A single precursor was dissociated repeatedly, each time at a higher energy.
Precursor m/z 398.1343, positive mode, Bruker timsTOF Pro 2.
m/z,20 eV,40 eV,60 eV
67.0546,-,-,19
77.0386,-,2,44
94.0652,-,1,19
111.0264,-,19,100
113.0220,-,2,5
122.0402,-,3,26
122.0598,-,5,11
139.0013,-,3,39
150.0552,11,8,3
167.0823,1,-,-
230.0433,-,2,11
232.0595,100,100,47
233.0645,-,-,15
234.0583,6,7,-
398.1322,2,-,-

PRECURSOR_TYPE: [M+H]+
Assigned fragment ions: 232.0595 C13H11FNS+; 230.0433 C13H9FNS+; 150.0552 C8H8NO2+; 122.0598 C7H8NO+; 94.0652 C6H8N+; 77.0386 C6H5+
Which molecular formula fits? C21H20FN3O2S
Q: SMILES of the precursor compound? c1(=O)cc(C)ccn1CC(=O)NC1CCCc2nc(-c3ccc(F)cc3)sc21
